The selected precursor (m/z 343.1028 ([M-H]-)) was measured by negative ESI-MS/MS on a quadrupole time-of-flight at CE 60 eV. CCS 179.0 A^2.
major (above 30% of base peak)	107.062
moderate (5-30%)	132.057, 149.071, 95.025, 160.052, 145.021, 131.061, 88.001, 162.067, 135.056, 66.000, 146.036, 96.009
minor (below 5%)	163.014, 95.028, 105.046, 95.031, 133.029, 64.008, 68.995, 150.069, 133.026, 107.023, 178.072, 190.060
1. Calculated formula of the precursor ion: C14H14F3N4O3-
2. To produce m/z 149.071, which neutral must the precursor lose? C6H5F3N2O2
3. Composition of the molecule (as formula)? C14H15F3N4O3
4. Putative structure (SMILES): CC1Cc2c(C(=O)NCc3cc(C(F)(F)F)no3)n[nH]c2C(C)O1
